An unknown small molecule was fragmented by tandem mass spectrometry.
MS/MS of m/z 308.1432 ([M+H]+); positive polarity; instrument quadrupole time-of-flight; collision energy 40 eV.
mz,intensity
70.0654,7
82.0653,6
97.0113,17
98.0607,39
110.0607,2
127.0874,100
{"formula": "C15H21N3O2S", "smiles": "NC(=O)C1CCN(CC(=O)N(Cc2ccsc2)C2CC2)C1", "name": "1-({cyclopropyl[(thiophen-3-yl)methyl]carbamoyl}methyl)pyrrolidine-3-carboxamide"}
